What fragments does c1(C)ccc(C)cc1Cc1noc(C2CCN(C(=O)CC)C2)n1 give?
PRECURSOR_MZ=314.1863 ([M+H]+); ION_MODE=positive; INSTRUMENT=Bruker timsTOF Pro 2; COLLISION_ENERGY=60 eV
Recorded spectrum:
146.085 54
144.082 7
134.097 7
130.066 7
119.087 100
117.071 21
115.055 11
104.063 19
103.055 14
91.055 61
77.039 13
